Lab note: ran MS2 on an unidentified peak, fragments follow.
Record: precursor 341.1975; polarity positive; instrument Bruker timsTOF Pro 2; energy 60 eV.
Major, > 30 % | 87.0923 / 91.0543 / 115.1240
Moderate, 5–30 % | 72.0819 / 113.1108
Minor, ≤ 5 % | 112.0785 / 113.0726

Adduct [M+H]+ -> M = 341.1975 - 1.0073 = 340.1902 Da
Mass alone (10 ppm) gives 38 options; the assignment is C19H24N4O2, error +0.9 ppm, RDBE 10.
Key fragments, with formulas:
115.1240 C6H15N2+, loss of C13H10N2O2
113.0726 C5H9N2O+, loss of C14H16N2O
112.0785 C6H10NO+, loss of C13H15N3O
91.0543 C7H7+, loss of C12H18N4O2; benzyl/tropylium
87.0923 C4H11N2+, loss of C15H14N2O2
72.0819 C4H10N+, loss of C15H15N3O2
Observed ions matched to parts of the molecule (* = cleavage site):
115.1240 *N1CCCN(C)CC1
91.0543 *Cc1ccccc1
The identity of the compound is CN1CCCN(C(=O)Nc2ccnc(OCc3ccccc3)c2)CC1, formula C19H24N4O2.
